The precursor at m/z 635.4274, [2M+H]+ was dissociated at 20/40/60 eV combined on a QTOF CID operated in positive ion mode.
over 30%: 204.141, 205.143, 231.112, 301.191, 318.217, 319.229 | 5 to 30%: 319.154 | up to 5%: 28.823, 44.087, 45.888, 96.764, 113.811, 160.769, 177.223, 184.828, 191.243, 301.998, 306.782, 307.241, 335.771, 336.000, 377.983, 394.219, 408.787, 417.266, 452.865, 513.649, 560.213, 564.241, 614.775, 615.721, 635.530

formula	C18H27N3O2
smiles	Cc1c(NC(C)C(C)C)cccc1C(=O)N1CCCC1C(N)=O
